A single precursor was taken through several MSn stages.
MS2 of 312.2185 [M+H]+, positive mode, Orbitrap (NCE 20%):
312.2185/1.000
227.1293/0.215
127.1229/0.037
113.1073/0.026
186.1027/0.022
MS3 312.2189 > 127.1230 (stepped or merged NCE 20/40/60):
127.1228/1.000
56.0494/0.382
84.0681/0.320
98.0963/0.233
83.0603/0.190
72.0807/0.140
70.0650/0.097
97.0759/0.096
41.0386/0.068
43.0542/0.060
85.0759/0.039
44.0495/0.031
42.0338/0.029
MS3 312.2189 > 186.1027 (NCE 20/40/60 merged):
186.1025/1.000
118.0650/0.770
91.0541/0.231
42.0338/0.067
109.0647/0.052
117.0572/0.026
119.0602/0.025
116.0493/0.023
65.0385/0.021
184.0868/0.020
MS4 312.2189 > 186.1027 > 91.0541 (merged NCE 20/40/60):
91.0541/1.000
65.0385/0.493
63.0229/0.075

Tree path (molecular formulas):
C18H26N5+ -(C11H11N3)-> C7H15N2+
C18H26N5+ -(C7H14N2)-> C11H12N3+ -(C4H5N3)-> C7H7+
formula	C18H25N5
smiles	CCCN1CCN(c2nc(-c3cccc(C)c3)nnc2C)CC1
